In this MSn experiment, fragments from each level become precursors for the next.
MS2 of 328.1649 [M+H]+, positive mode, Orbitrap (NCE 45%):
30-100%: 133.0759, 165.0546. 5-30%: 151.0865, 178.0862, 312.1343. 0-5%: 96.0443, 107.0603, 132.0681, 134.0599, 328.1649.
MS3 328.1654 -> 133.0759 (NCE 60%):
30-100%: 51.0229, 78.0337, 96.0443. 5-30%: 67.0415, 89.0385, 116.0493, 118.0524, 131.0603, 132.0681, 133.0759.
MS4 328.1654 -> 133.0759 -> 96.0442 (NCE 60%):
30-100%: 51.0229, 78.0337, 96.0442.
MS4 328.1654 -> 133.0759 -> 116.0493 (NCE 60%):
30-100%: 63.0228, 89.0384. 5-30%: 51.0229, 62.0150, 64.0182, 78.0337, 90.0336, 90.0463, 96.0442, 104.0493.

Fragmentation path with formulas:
C18H22N3O3+ -(C10H13NO3)-> C8H9N2+ -(H3N)-> C8H6N+
1. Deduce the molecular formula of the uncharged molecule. C18H21N3O3
2. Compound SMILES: COc1ccc(C(=O)N(C)C2CN(c3ccccn3)C2)cc1OC
